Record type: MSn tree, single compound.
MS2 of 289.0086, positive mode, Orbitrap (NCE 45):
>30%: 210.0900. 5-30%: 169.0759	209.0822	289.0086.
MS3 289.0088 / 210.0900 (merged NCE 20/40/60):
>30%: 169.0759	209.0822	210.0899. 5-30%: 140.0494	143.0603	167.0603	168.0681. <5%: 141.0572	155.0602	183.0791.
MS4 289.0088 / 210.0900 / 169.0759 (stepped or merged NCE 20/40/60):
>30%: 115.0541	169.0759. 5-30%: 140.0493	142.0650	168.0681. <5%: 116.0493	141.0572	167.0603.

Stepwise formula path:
C12H10BrN4+, minus Br gives C12H10N4+, minus CHN2 gives C11H9N2+
Adduct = [M+H]+
Formula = C12H9BrN4
Class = Organoheterocyclic compounds > Indoles and derivatives
Name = 4-(5-bromo-1H-indol-3-yl)pyrimidin-2-amine
Smiles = Nc1nccc(-c2c[nH]c3ccc(Br)cc23)n1
Main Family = Polyclinidae
